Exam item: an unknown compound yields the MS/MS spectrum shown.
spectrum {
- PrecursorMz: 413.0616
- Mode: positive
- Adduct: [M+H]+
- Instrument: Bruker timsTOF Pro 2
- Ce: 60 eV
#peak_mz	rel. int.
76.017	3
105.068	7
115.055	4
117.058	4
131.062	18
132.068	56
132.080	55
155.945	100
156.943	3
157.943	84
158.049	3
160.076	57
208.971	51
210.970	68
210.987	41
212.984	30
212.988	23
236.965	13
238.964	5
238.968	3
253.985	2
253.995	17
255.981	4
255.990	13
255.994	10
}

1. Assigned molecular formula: C19H17BrN4O2
2. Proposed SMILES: Cc1nc2ccc(Br)cn2c1C(=O)NC(C)c1ccc2c(c1)CC(=O)N2
